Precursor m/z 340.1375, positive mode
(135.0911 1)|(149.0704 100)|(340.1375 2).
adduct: [M+H]+
neutral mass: 339.1307
formula: C15H16F3N5O
fragments: 149.0704 C8H9N2O+
smiles: Cc1cc(NC(=O)N2CCn3nc(C(F)(F)F)cc3C2)cc(C)n1
instrument: Orbitrap ID-X
collision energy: 30% (normalized)
